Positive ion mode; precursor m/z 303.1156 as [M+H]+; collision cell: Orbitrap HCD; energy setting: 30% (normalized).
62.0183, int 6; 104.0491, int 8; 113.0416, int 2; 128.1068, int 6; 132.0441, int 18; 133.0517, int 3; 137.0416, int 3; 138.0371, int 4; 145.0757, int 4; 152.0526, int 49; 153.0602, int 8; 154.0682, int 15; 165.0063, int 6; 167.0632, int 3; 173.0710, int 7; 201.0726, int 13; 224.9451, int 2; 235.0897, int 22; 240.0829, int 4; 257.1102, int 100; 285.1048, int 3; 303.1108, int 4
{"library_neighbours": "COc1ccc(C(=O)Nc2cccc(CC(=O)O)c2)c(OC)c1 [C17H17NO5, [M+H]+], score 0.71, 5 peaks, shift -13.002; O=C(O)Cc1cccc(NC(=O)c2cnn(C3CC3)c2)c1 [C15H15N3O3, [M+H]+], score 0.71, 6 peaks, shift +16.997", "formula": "C16H18N2O2S", "groups": "amide, alcohol, benzene ring, thiophene", "smiles": "CCc1ccc(C(C)=NNC(=O)C(O)c2ccccc2)s1"}
